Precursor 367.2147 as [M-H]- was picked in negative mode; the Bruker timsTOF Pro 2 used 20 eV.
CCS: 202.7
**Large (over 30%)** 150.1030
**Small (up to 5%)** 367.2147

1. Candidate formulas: C21H28N4O2 (+2.0 ppm), C13H32N6O4S (+3.8 ppm), C15H30F2N4O4 (-4.2 ppm); 41 CHNOPSFCl formulas within 10 ppm
2. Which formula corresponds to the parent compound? C21H28N4O2
3. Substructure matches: urea; benzene ring; piperidine; imidazole
4. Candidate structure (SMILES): C1C(c2ncc[nH]2)CCCN1C(=O)NC(CC1CCOC1)c1ccccc1
5. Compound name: 3-(1H-imidazol-2-yl)-N-[2-(oxolan-3-yl)-1-phenylethyl]piperidine-1-carboxamide
